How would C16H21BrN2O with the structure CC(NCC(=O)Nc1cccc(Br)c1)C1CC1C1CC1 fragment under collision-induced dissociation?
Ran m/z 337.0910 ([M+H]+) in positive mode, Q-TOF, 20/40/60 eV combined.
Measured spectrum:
65.0389:14 67.0546:100 68.0499:4 79.0548:20 81.0701:34 82.0653:17 91.0550:6 93.0577:18 95.0863:7 109.1018:90 138.1279:51 171.9763:58 183.9755:13 228.9978:68 240.9974:4 337.0918:23
CCS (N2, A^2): 177.3
